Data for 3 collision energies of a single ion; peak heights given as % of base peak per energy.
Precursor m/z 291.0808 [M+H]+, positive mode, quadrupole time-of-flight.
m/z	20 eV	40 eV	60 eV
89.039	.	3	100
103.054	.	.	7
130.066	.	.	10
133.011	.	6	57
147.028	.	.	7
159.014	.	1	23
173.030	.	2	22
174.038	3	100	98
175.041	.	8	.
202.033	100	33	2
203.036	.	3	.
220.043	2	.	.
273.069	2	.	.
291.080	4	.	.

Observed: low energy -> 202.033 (C11H8NOS+) base peak; high energy -> 89.039 (C7H5+) base peak.
Fragments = 202.033 C11H8NOS+, 174.038 C10H8NS+, 173.030 C10H7NS+, 159.014 C9H5NS+, 130.066 C9H8N+, 89.039 C7H5+
Formula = C14H14N2O3S
Name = 3-{[3-(2-methyl-1,3-thiazol-4-yl)phenyl]formamido}propanoic acid
Smiles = Cc1nc(-c2cccc(C(=O)NCCC(=O)O)c2)cs1
